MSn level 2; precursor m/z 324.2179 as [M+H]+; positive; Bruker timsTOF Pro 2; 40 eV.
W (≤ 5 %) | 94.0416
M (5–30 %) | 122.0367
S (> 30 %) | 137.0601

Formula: C18H29NO4
Groups: methoxy; tertiary amine; benzene ring; pyrrolidine
Smiles: COCC1CC(OC)CN1Cc1ccc(OC(C)C)c(OC)c1
